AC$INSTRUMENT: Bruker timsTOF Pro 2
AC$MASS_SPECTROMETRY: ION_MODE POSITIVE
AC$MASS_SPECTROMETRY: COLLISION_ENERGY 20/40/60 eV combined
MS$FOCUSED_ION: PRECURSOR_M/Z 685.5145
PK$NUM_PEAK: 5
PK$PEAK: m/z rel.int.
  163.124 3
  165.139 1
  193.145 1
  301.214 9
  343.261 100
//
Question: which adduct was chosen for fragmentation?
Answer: [2M+H]+
Question: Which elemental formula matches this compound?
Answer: C19H30N6
Question: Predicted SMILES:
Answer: CC(C)N(C)c1ccc(CN2CCn3c(nnc3C(C)(C)C)C2)cn1
